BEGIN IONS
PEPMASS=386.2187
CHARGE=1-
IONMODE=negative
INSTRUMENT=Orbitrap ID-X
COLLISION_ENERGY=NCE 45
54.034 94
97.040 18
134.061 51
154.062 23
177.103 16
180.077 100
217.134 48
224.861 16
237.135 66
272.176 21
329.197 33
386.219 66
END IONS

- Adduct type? [M-H]-
- Calculate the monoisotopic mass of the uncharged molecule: 387.2270
- Which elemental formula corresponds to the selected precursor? C20H28N5O3-
- Exercise: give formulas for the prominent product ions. 237.135 C11H17N4O2-; 217.134 C13H17N2O-; 180.077 C8H10N3O2-; 177.103 C10H13N2O-; 154.062 C6H8N3O2-; 134.061 C8H8NO-; 97.040 C4H5N2O-; 54.034 C3H4N-
- Looking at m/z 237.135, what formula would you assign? C11H17N4O2-
- Precursor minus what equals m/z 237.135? C9H11NO
- What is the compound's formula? C20H29N5O3
- How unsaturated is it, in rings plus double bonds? 9
- Molecule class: Diazinanes / Piperazines
- Substructures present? methoxy, tertiary amine, aniline nitrogen, benzene ring, piperazine, pyrimidine
- Which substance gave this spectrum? urapidil
- Structure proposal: COc1ccccc1N1CCN(CCCNc2cc(=O)n(C)c(=O)n2C)CC1
